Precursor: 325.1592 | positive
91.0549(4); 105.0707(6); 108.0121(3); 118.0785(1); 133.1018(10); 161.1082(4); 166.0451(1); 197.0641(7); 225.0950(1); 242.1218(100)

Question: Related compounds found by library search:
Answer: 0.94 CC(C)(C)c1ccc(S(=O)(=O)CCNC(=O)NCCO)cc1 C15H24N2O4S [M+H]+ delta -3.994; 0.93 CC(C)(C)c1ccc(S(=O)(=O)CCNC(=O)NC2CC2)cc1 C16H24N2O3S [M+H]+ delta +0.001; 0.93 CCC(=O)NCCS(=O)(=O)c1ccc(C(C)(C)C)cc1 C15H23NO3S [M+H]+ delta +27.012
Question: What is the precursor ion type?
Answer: [M+H]+
Question: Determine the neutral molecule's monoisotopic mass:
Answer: 324.1508
Question: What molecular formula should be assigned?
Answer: C16H24N2O3S
Question: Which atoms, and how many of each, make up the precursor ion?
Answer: C16H25N2O3S+
Question: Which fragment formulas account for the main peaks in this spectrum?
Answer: 242.1218 C12H20NO2S+; 197.0641 C10H13O2S+; 133.1018 C10H13+
Question: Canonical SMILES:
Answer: C=CCNC(=O)NCCS(=O)(=O)c1ccc(C(C)(C)C)cc1
Question: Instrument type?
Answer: Bruker timsTOF Pro 2
Question: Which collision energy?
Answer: 20/40/60 eV combined
Question: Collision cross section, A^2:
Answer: 182.6
